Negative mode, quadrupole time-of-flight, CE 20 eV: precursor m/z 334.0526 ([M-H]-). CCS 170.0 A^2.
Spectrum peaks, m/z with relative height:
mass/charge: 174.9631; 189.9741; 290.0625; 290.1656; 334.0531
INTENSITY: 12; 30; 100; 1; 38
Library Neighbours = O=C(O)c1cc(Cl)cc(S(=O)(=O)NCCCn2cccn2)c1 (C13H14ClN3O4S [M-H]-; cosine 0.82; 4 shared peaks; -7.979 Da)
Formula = C13H18ClNO5S
Fragments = 290.0625 C12H17ClNO3S-; 189.9741 C6H5ClNO2S-; 174.9631 C6H4ClO2S-
Neutral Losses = CO2 (carbon dioxide) to 290.0625
Name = 3-chloro-5-[(2-hydroxy-2,3-dimethylbutyl)sulfamoyl]benzoic acid
Smiles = CC(C)C(C)(O)CNS(=O)(=O)c1cc(Cl)cc(C(=O)O)c1
